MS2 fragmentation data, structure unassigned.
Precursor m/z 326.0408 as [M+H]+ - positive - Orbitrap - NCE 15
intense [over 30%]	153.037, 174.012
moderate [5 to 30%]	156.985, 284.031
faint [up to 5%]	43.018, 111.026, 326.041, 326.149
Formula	C15H13ClFNO2S
Smiles	CC(=O)c1ccc(CCNC(=O)c2c(F)cccc2Cl)s1
